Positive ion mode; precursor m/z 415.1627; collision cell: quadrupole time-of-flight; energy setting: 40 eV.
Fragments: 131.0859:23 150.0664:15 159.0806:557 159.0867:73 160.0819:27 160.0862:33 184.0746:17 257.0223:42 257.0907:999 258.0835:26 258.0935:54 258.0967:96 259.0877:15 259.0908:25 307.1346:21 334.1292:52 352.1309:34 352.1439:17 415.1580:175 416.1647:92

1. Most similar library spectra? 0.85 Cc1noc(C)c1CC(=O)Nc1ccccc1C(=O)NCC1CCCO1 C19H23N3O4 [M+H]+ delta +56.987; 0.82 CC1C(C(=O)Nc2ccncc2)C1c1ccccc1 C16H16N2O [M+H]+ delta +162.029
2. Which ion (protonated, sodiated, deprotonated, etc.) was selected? [M+Na]+
3. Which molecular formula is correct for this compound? C23H24N2O4
4. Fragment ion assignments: 334.1292 C18H19N2NaO3+, 257.0907 C12H14N2NaO3+, 159.0806 C11H11O+
5. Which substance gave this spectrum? N-[3-({[(1S)-1-(3-methyl-1-benzofuran-2-yl)ethyl]carbamoyl}methoxy)phenyl]cyclopropanecarboxamide
6. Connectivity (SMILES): Cc1c(C(C)NC(=O)COc2cccc(NC(=O)C3CC3)c2)oc2ccccc12
